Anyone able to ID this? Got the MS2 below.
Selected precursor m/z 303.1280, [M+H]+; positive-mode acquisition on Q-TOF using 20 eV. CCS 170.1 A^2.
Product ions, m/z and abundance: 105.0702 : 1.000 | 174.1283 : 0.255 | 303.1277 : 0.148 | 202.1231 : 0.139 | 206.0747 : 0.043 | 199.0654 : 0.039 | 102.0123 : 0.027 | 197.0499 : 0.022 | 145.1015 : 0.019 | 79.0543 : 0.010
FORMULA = C15H18N4OS
GROUPS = amide; tertiary amine; benzene ring
SMILES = Cc1ccc(CN(CC(=O)Nc2nncs2)C2CC2)cc1
